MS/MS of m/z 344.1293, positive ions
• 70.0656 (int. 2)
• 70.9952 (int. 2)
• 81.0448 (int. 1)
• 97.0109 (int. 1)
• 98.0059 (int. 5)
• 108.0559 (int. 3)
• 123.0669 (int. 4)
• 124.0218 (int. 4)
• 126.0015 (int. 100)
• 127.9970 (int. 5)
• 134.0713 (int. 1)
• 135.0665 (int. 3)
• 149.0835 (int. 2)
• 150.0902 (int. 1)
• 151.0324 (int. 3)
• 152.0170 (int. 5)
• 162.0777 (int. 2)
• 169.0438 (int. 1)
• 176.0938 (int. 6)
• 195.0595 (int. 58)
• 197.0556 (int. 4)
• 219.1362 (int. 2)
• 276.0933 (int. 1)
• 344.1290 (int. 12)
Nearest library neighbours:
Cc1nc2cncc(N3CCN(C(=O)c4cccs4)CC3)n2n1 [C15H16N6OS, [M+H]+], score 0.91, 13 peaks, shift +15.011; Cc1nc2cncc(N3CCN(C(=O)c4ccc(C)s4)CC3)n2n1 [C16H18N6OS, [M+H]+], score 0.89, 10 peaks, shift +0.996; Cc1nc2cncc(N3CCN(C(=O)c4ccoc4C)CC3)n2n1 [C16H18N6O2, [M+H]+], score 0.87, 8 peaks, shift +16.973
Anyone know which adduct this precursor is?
[M+H]+
How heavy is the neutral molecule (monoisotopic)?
343.1215
Identify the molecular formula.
C15H17N7OS
Peak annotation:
195.0595 C9H11N2OS+; 176.0938 C8H10N5+; 152.0170 C7H6NOS+; 126.0015 C5H4NOS+; 98.0059 C4H4NS+
Can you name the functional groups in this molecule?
amide; piperazine; thiazole
Canonical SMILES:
Cc1nc2cncc(N3CCN(C(=O)c4scnc4C)CC3)n2n1
Instrument:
Bruker timsTOF Pro 2
Energy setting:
40 eV
Collision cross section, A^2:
182.3
